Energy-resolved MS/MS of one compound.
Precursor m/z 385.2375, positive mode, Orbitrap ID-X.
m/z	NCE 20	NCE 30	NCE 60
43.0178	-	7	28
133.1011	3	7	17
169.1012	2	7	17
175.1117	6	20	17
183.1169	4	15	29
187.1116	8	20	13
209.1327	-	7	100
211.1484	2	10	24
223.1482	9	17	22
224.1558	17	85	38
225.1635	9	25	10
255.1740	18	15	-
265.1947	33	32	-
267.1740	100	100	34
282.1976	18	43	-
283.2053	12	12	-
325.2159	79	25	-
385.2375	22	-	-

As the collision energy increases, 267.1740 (C19H23O+) gives way to 209.1327 (C16H17+) as the dominant ion.
Adduct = [M+H]+
Fragments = 325.2159 C22H29O2+, 283.2053 C20H27O+, 282.1976 C20H26O+, 267.1740 C19H23O+, 265.1947 C20H25+, 255.1740 C18H23O+, 225.1635 C17H21+, 224.1558 C17H20+
Formula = C24H32O4
Smiles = CC(=O)OC1(C(C)=O)CCC2C3C=C(C)C4=CC(=O)CCC4(C)C3CCC21C
Name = Megestrol acetate
